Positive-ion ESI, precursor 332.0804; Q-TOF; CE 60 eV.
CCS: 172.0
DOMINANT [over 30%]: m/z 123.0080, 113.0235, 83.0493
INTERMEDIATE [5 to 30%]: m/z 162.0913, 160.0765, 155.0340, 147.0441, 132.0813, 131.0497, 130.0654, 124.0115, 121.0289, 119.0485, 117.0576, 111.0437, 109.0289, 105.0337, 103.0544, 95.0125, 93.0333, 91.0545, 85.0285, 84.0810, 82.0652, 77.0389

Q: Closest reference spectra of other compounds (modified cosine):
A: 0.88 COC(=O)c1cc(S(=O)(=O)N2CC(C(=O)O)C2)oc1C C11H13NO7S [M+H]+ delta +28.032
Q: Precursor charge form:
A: [M+H]+
Q: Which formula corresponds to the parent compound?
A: C13H17NO7S
Q: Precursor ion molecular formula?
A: C13H18NO7S+
Q: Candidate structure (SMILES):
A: COC(=O)c1cc(S(=O)(=O)N2CCCC(C(=O)O)C2)oc1C
